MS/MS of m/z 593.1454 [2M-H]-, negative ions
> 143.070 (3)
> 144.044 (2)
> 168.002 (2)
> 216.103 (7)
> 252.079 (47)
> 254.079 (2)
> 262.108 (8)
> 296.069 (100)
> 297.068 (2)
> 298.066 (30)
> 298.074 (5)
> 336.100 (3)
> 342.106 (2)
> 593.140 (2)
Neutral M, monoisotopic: 297.0768
State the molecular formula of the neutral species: C14H16ClNO4
Main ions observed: 296.069 C14H15ClNO4-; 252.079 C13H15ClNO2-; 216.103 C13H14NO2-
Translate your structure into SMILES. CC(OCC1CC1)C(=O)Nc1ccc(Cl)c(C(=O)O)c1
MS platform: Bruker timsTOF Pro 2
CE: 20/40/60 eV combined
CCS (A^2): 234.2
